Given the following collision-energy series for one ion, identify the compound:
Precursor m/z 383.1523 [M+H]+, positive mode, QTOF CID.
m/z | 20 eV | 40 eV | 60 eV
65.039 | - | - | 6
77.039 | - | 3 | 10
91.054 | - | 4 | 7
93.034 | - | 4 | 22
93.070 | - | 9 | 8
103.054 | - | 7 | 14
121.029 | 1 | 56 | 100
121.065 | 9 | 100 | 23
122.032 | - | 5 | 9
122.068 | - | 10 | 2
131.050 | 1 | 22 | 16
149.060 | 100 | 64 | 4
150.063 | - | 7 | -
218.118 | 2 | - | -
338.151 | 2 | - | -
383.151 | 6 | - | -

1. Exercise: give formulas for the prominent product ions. 131.050 C9H7O+; 121.065 C8H9O+; 121.029 C7H5O2+; 103.054 C8H7+; 93.034 C6H5O+
2. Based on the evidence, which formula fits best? C20H19FN4O3
3. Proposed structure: CCOc1ccccc1C(=O)N1CCCC1c1nc(-c2ccc(F)cn2)no1
